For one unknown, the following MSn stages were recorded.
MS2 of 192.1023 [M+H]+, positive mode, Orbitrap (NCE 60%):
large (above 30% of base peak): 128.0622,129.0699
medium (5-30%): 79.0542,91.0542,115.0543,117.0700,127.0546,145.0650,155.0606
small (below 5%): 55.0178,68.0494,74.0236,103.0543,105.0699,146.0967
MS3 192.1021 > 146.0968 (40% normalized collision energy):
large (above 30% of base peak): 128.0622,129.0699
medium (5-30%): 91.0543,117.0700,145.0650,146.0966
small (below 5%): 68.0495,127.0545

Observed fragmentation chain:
C11H14NO2+ -(CH2O2)-> C10H12N+
Formula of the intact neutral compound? C11H13NO2
What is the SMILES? O=C(O)C1CCC(c2ccccc2)N1
